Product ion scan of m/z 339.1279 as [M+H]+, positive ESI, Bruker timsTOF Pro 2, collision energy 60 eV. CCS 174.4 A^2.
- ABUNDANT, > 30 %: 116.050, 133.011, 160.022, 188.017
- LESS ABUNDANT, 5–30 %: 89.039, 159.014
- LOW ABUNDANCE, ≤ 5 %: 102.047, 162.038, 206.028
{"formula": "C18H18N4OS", "smiles": "O=C(c1nc(-c2ccccc2)cs1)N1CCC(n2cccn2)CC1", "name": "1-(4-phenyl-1,3-thiazole-2-carbonyl)-4-(1H-pyrazol-1-yl)piperidine"}
